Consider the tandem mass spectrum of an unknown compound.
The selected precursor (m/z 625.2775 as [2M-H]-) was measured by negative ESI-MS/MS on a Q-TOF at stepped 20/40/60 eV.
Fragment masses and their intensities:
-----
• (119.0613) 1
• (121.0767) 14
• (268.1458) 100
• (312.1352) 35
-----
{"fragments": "312.1352 C17H18N3O3-; 268.1458 C16H18N3O-; 121.0767 C7H9N2-", "formula": "C17H19N3O3", "groups": "carboxylic acid; amide; benzene ring; pyrazole", "smiles": "CC(C(=O)O)c1cccc(NC(=O)c2cnn3c2CCCC3)c1"}
